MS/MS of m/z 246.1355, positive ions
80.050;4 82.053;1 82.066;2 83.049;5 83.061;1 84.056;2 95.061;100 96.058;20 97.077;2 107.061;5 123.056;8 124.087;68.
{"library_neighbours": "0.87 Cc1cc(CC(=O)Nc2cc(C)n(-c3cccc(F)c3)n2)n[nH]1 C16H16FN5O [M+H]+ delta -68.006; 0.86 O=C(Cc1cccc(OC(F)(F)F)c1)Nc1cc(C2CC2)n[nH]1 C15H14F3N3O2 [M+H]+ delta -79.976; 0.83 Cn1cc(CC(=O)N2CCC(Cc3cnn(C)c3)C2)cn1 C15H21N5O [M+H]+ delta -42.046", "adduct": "[M+H]+", "formula": "C12H15N5O", "precursor_ion": "C12H16N5O+", "rdbe": "8", "smiles": "Cn1ccc(CC(=O)Nc2cc(C3CC3)n[nH]2)n1", "instrument": "Bruker timsTOF Pro 2", "collision_energy": "40 eV", "ccs": "159.0"}
